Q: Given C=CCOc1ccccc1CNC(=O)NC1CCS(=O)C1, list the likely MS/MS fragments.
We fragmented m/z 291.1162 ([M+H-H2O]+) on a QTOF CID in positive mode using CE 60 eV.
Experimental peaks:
69.057[4] "C4H7N+",77.038[11] "C6H5+",79.054[6] "C6H7+",85.011[42] "C4H5S+",91.054[100] "C7H7+",101.029[4] "C4H7NS+",102.038[29] "C4H8NS+",103.054[4] "C8H7+",107.050[17] "C7H7O+",128.062[6] "C10H8+",131.050[7] "C9H7O+",132.057[6] "C9H8O+"
CCS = 161.4
